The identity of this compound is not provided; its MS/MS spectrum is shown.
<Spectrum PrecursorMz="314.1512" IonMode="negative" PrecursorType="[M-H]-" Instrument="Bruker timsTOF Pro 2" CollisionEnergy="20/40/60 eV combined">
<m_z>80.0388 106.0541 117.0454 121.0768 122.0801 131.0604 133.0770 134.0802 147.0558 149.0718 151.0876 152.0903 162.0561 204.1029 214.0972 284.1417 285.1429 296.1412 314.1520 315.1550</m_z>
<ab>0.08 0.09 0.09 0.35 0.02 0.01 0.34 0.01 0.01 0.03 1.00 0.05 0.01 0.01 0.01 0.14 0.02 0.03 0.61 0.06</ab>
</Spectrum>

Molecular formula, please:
C17H21N3O3
Resolved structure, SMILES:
O=C(NCc1cccc(CO)c1)C1CCCOC1c1ncc[nH]1
